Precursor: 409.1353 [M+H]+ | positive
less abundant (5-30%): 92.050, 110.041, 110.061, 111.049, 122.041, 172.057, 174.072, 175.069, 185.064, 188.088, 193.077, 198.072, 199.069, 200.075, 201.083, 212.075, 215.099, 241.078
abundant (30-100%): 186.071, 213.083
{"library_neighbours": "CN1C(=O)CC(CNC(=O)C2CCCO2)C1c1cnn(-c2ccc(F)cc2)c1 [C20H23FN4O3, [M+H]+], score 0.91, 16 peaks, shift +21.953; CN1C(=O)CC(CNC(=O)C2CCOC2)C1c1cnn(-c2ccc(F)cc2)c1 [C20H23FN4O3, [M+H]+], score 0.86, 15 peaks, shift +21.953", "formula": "C18H21FN4O4S", "fragments": "241.078 C14H10FN2O+, 215.099 C13H12FN2+, 213.083 C13H10FN2+, 201.083 C12H10FN2+, 198.072 C13H9FN+", "groups": "amide; lactam; sulfone; benzene ring; pyrazole; aryl fluoride", "smiles": "CN1C(=O)CC(CNC(=O)CS(C)(=O)=O)C1c1cnn(-c2ccc(F)cc2)c1", "instrument": "Bruker timsTOF Pro 2", "collision_energy": "60 eV", "ccs": "195.9"}
